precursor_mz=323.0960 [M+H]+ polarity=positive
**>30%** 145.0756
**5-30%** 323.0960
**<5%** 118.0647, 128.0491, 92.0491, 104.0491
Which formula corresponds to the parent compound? C17H14N4OS
Formula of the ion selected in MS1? C17H15N4OS+
What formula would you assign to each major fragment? 145.0756 C9H9N2+
Q: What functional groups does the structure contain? thioether, benzene ring, imidazole, pyrimidine
Any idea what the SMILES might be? c12ccccc1[nH]c(SCc1nc3ccccc3n1C)nc2=O
Instrument: Orbitrap ID-X
Energy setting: merged NCE 20/30/60
